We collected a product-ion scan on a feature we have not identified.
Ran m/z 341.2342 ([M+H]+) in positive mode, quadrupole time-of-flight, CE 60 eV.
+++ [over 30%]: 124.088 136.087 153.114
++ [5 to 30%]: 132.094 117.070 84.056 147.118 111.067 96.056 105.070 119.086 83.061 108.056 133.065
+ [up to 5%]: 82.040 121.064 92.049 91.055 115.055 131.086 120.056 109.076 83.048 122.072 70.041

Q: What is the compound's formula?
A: C20H28N4O
Q: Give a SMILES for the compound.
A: CC(C)(C)c1ccc(CCC(=O)NCCc2nncn2C2CC2)cc1
